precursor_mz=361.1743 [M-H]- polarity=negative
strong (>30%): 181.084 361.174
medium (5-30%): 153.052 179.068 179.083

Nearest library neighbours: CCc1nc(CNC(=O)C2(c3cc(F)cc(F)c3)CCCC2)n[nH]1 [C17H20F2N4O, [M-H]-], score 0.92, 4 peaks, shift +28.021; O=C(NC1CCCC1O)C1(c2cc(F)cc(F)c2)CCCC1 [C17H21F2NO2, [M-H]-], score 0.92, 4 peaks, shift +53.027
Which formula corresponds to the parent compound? C20H24F2N2O2
Assign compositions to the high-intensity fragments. 181.084 C11H11F2-; 179.083 C9H11N2O2-; 179.068 C11H9F2-; 153.052 C9H7F2-
Identify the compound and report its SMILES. O=C1CCC(NC(=O)C2(c3cc(F)cc(F)c3)CCCC2)C2(CCC2)N1
What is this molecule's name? 1-(3,5-difluorophenyl)-N-{6-oxo-5-azaspiro[3.5]nonan-9-yl}cyclopentane-1-carboxamide
Which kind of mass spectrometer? Bruker timsTOF Pro 2
CE: 20/40/60 eV combined
Collision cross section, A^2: 182.8
